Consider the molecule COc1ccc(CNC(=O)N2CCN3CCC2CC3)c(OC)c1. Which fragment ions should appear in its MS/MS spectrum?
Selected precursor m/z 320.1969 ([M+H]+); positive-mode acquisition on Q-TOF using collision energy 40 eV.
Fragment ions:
m/z (Th)	INTENSITY	annotation
72.081	19	C4H10N+
82.066	7	C5H8N+
84.081	27	C5H10N+
91.055	8	C7H7+
99.092	3	C5H11N2+
121.065	45	C8H9O+
127.123	5	C7H15N2+
151.076	100	C9H11O2+
CCS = 181.2
